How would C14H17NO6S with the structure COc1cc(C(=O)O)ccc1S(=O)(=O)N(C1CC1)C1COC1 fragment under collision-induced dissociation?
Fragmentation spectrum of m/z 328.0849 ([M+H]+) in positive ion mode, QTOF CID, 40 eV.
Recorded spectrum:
s, > 30 %: 113.0062	141.0010 [C6H5O2S+]	168.9960 [C7H5O3S+]
m, 5–30 %: 82.0655 [C5H8N+]	97.0108	108.0212 [C6H4O2+]	122.9904 [C6H3OS+]	182.0038	199.0067 [C8H7O4S+]
w, ≤ 5 %: 77.0391 [C6H5+]	79.0547 [C6H7+]	85.0108	94.9953	95.0498 [C6H7O+]	107.0133 [C6H3O2+]	121.0287 [C7H5O2+]	150.9853 [C7H3O2S+]	180.9962 [C8H5O3S+]
